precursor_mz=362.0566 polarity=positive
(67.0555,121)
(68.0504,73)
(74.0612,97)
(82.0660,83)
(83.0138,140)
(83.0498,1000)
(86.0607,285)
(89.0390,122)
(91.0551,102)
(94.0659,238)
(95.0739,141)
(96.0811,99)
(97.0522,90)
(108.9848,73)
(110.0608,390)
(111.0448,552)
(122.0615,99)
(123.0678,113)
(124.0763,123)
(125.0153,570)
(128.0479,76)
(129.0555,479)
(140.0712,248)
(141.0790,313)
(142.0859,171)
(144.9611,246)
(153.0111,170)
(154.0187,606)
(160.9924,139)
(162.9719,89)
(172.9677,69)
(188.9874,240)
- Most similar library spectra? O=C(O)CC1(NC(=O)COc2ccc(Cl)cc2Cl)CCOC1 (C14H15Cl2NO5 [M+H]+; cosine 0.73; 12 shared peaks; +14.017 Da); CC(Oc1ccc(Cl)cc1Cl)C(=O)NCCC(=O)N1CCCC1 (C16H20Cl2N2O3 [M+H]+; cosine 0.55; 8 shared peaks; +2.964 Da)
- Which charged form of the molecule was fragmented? [M+H]+
- Chemical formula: C15H17Cl2NO5
- Diagnostic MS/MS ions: 125.0153 = chlorobenzyl
- Compound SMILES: CC(Oc1ccc(Cl)cc1Cl)C(=O)NC1(CC(=O)O)CCOC1
- MS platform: Bruker timsTOF Pro 2
- Collision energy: 60 eV
- Collision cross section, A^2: 177.8
